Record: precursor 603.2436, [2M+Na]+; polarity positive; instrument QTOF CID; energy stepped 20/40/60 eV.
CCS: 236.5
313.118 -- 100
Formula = C15H18N2O4
